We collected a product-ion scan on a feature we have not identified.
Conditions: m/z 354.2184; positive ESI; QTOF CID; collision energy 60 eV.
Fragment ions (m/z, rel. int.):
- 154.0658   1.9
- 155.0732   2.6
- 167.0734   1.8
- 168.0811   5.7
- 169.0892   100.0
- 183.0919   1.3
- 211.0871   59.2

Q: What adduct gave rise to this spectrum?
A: [M+H]+
Q: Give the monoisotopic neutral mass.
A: 353.2103
Q: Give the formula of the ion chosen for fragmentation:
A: C21H28N3O2+
Q: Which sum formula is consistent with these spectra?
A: C21H27N3O2
Q: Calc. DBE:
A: 10
Q: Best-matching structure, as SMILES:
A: COC1CCN(C(=O)NCc2ccc(-c3ccncc3)cc2)CC1(C)C
